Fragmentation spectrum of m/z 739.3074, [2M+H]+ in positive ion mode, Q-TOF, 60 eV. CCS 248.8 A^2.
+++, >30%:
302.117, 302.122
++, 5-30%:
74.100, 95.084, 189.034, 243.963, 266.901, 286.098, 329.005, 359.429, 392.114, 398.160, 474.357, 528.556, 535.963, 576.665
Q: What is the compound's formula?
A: C20H20FN3O3
Q: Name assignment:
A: rac-5-fluoro-2-(furan-3-yl)-N-[(1R,2R)-2-hydroxy-4-[(1H-imidazol-1-yl)methyl]cyclopentyl]benzamide
Q: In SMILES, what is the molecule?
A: O=C(NC1CC(Cn2ccnc2)CC1O)c1cc(F)ccc1-c1ccoc1
